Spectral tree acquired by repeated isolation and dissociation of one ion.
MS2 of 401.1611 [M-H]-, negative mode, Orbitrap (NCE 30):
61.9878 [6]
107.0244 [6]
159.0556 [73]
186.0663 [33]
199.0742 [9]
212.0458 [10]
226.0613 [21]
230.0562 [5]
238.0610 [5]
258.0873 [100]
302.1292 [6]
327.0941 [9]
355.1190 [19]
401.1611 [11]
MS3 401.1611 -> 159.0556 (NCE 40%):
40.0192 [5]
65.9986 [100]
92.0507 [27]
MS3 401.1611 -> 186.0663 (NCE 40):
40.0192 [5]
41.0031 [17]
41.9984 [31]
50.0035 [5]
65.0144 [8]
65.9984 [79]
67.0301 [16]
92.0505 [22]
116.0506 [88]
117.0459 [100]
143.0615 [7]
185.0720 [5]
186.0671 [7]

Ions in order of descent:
C23H21N4O3- -(C13H13NO2)-> C10H8N3O-
- Proposed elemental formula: C23H22N4O3
- SMILES: CCOC(=O)c1nn(-c2ccccc2)c(=O)cc1NCCc1c[nH]c2ccccc12
